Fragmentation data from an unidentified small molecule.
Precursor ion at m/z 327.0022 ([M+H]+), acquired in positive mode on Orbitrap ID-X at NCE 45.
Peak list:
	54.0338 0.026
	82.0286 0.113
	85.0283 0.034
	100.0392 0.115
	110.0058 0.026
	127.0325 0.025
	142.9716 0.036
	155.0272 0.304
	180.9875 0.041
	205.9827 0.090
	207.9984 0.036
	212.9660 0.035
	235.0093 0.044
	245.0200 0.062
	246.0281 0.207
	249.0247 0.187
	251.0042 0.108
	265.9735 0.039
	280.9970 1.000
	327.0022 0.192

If [M+H]+ is correct, the neutral compound is 327.0022 - 1.0073 = 325.9949 Da.
56 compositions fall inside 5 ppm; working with C13H11ClN2O2S2 (-0.4 ppm; RDBE 9).
Breaking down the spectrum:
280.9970 C12H10ClN2S2+, loss of formic acid (or H2O + CO) (CH2O2)
265.9735 C11H7ClN2S2+, loss of C2H5O2
251.0042 C11H8ClN2OS+, loss of C2H4OS
246.0281 C12H10N2S2+, loss of CH2ClO2
245.0200 C12H9N2S2+, loss of CH3ClO2
235.0093 C11H8ClN2S+, loss of C2H4O2S
205.9827 C10H5ClNS+, loss of C3H7NO2S
155.0272 C6H7N2OS+, loss of C7H5ClOS
142.9716 C6H4ClS+, loss of C7H8N2O2S
Explained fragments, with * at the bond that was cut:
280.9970 *Cc1cnc(SC)nc1Sc1ccc(Cl)cc1
265.9735 *c1cnc(SC)nc1Sc1ccc(Cl)cc1
246.0281 *Cc1cnc(SC)nc1Sc1ccc(*)cc1
245.0200 *Cc1cnc(SC)nc1Sc1ccc(*)cc1
Final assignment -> [4-[(4-chlorophenyl)sulfanyl]-2-(methylsulfanyl)-5-pyrimidinyl]acetic acid, C13H11ClN2O2S2, CSc1ncc(CC(=O)O)c(Sc2ccc(Cl)cc2)n1
